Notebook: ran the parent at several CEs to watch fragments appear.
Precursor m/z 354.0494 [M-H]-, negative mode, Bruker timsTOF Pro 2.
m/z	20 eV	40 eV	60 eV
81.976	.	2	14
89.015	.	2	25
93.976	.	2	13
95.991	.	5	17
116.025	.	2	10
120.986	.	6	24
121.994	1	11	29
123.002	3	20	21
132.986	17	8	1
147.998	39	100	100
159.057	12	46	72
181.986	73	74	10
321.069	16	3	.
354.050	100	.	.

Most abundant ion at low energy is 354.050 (C16H12N5OS2-); at high energy it is 147.998 (C6H2N3S-).
- Major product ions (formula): 181.986 C6H4N3S2-, 159.057 C9H7N2O-, 147.998 C6H2N3S-, 132.986 C6HN2S-
- Determine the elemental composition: C16H13N5OS2
- Resolved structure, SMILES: Cc1cccc(-c2nc(CSc3nc(N)c4ccsc4n3)no2)c1
